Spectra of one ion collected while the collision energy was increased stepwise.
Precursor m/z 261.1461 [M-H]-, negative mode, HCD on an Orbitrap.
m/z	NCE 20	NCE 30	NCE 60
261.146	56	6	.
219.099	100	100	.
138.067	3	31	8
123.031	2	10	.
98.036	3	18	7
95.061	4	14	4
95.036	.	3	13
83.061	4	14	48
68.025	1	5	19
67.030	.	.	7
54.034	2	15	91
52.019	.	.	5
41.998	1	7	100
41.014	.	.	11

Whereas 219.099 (C9H11N6O-) is the most intense fragment under gentle conditions, 41.998 (CNO-) prevails under harsh ones.
FRAGMENTS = 219.099 C9H11N6O-, 138.067 C6H8N3O-, 123.031 C4H3N4O-, 95.061 C5H7N2-, 95.036 C3H3N4-, 83.061 C4H7N2-, 68.025 C2H2N3-, 41.998 CNO-
FORMULA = C12H18N6O
SMILES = Cn1nc(C)cc1C(=O)NCc1nncn1C(C)C
